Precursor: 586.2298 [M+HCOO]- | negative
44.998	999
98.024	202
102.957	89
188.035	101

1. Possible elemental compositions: C17H42Cl2FN9OS2 (+0.2 ppm), C25H40ClN5O2S2 (+0.7 ppm), C29H35NO9 (+0.8 ppm), C24H37Cl2N7O3 (-3.5 ppm), C23H40ClNO11 (+4.8 ppm); 174 CHNOPSFCl formulas within 5 ppm
2. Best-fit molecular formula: C29H35NO9
3. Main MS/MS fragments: 188.035 C10H6NO3-; 44.998 CHO2-
4. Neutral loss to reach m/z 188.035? C20H30O8
5. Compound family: Lipids and lipid-like molecules > Steroids and steroid derivatives > Steroid lactones
6. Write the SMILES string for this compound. CC12CCC(OC(C)=O)C(C)(COC(C)=O)C1CC(O)C1(C)Oc3cc(-c4cccnc4)oc(=O)c3C(O)C21
7. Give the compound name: 7-deacetylpyripyropene A
8. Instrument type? Orbitrap ID-X
9. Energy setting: NCE 15/20/30/60 merged
